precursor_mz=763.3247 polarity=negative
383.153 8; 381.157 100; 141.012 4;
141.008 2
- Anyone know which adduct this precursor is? [2M-H]-
- So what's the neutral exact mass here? 382.1659
- Elemental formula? C19H27ClN2O4
- Can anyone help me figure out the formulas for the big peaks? 141.012 C7H6ClO-
- Rings/DBs: 7
- Can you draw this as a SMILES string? CCN(CC(=O)O)C1CCN(C(=O)C(C)Oc2cc(C)ccc2Cl)CC1
- What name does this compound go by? 2-({1-[2-(2-chloro-5-methylphenoxy)propanoyl]piperidin-4-yl}(ethyl)amino)acetic acid
- MS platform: Bruker timsTOF Pro 2
- CE: 40 eV
- Collision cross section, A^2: 267.9
